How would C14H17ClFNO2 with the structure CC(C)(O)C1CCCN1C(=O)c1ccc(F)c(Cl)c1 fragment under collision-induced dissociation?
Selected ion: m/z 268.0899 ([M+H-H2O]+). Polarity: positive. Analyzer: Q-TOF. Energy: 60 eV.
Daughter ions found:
74.016 82 C6H2+
93.014 54 C6H2F+
94.022 43 C6H3F+
108.984 443 C6H2Cl+
128.991 999 C6H3ClF+
152.063 103
165.070 105
167.086 22
176.062 24
177.070 42
178.078 386
CCS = 162.9
